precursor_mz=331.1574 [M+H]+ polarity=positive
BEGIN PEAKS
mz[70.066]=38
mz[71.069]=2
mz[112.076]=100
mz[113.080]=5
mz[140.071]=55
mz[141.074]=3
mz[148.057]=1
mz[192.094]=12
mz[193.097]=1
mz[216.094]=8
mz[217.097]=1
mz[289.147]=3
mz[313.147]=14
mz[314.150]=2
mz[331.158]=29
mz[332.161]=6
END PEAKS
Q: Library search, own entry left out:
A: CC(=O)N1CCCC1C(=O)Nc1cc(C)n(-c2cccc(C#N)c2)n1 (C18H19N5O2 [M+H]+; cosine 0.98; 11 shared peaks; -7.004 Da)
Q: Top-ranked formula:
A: C17H19FN4O2
Q: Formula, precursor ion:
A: C17H20FN4O2+
Q: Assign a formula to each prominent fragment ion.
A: 313.147 C17H18FN4O+, 289.147 C15H18FN4O+, 216.094 C12H11FN3+, 192.094 C10H11FN3+, 140.071 C7H10NO2+, 112.076 C6H10NO+, 70.066 C4H8N+
Q: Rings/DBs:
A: 10
Q: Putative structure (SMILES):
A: CC(=O)N1CCCC1C(=O)Nc1cc(C)n(-c2cccc(F)c2)n1
Q: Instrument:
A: Bruker timsTOF Pro 2
Q: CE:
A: stepped 20/40/60 eV
Q: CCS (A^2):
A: 180.5
